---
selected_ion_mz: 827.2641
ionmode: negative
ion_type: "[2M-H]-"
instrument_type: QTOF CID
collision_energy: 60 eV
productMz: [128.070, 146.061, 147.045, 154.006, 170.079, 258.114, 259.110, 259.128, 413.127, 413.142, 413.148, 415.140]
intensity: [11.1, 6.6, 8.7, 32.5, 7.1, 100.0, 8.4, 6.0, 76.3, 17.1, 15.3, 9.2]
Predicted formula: C22H23ClN2O4. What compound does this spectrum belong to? rac-(1R,3S)-3-{3-[(2-chlorophenyl)formamido]-3-phenylpropanamido}cyclopentane-1-carboxylic acid. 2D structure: O=C(CC(NC(=O)c1ccccc1Cl)c1ccccc1)NC1CCC(C(=O)O)C1.
